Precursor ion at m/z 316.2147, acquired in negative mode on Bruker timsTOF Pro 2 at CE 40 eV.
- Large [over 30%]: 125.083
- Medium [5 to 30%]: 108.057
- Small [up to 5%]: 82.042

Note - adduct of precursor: [M-H]-. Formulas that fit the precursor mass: C17H27N5O (+1.3 ppm), C17H35NS2 (+2.8 ppm), C15H32N3O2P (-3.9 ppm); 9 CHNOPSFCl formulas within 10 ppm. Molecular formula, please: C17H27N5O. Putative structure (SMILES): Cc1nnc(C(C)NC(=O)NCC2C3CC4CC(C3)CC2C4)[nH]1.
